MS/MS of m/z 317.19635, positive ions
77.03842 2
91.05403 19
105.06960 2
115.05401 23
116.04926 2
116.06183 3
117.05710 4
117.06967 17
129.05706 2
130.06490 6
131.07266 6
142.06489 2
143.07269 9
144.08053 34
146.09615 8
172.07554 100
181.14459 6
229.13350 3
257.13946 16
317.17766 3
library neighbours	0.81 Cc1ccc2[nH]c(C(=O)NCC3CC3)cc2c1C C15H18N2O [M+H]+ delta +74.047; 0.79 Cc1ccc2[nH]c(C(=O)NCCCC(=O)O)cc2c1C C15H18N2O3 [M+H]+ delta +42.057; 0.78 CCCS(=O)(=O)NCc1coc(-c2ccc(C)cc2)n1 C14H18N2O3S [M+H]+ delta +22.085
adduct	[M+H]+
formula	C17H24N4O2
fragments	257.13946 C14H17N4O+; 91.05403 C7H7+
smiles	Cc1ccc(-n2cc(C(=O)NCCCOC(C)C)nn2)cc1C
instrument	Orbitrap ID-X, MSn scans merged into one pseudo-MS2
collision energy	stepped or merged NCE 20/30/40/60
